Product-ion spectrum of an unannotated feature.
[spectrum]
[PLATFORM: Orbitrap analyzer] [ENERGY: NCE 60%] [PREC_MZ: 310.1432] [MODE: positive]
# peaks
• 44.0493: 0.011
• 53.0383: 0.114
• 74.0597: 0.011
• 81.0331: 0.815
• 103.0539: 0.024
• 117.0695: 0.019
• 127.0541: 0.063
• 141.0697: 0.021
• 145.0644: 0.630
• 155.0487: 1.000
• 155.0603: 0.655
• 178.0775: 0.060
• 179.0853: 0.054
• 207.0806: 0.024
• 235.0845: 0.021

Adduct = [M+H]+
Formula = C19H19NO3
Smiles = COCCN(Cc1ccoc1)C(=O)c1cccc2ccccc12
